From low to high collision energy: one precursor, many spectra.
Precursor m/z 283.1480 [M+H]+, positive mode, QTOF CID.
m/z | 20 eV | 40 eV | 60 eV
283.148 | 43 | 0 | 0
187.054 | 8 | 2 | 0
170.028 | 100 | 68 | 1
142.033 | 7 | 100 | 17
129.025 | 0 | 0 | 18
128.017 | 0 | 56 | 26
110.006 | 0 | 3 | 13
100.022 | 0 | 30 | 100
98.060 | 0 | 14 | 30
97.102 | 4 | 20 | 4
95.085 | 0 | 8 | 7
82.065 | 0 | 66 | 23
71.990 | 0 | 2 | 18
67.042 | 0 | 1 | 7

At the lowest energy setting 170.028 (C7H8NO2S+) is the base peak; at the highest, 100.022 (C4H6NS+) is.
Q: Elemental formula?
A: C14H22N2O2S
Q: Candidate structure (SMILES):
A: Cc1nc(SCC(=O)NC2CCC(C)CC2)oc1C
Q: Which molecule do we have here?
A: 2-[(4,5-dimethyl-1,3-oxazol-2-yl)sulfanyl]-N-(4-methylcyclohexyl)acetamide
